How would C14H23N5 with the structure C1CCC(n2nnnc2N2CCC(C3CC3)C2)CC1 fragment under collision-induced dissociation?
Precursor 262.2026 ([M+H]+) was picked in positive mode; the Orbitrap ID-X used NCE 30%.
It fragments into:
strong (>30%): 137.107 152.118 180.124
medium (5-30%): 55.054 83.085 96.056 98.046 110.071
weak (<5%): 95.085 124.087 262.202
